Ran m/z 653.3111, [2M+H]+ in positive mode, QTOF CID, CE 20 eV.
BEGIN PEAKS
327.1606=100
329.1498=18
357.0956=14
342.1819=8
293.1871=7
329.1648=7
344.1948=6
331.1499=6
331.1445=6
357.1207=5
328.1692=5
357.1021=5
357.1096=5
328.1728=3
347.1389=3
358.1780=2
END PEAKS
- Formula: C13H22N6O2S
- Which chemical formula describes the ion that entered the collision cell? C26H45N12O4S2+
